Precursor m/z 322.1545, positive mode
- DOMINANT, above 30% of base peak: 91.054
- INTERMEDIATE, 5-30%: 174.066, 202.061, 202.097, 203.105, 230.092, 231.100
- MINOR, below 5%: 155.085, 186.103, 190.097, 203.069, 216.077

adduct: [M+H]+
formula: C19H19N3O2
fragments: 231.100 C12H13N3O2+; 230.092 C12H12N3O2+; 203.105 C11H13N3O+; 202.097 C11H12N3O+; 91.054 C7H7+
neutral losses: C7H8 (toluene) to 230.092
diagnostic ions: 91.054 = benzyl/tropylium
groups: aniline nitrogen; benzene ring
smiles: C(C)n1ccnc(Nc2ccc(OCc3ccccc3)cc2)c1=O
instrument: Orbitrap ID-X
collision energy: NCE 45
